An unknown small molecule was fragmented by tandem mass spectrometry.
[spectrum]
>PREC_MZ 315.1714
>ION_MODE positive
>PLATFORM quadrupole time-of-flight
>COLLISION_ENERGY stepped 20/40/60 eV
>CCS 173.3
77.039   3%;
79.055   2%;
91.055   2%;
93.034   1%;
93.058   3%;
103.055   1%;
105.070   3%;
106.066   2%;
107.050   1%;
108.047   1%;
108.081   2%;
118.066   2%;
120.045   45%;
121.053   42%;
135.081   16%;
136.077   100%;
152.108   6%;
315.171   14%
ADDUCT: [M+H]+
NEUTRAL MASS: 314.1630
DIAGNOSTIC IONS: 91.055 = benzyl/tropylium; 77.039 = phenyl
FORMULA: C18H22N2O3
RDBE: 9
GROUPS: amide, methoxy, aniline nitrogen, benzene ring
SMILES: COc1ccc(CCNC(=O)CNc2ccccc2OC)cc1
